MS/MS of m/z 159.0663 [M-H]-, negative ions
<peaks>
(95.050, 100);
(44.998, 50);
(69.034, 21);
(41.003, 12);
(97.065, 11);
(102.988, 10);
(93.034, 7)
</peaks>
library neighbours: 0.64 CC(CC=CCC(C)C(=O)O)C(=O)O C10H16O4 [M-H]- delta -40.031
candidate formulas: C7H12O4 (+0.1 ppm)
formula: C7H12O4
fragments: 97.065 C6H9O-, 95.050 C6H7O-, 69.034 C4H5O-, 44.998 CHO2-, 41.003 C2HO-
class: Lipids and lipid-like molecules > Fatty Acyls > Fatty acids and conjugates
name: pimelic acid
smiles: O=C(O)CCCCCC(=O)O
reported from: Caenorhabditis elegans
instrument: Orbitrap ID-X
collision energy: NCE 60%
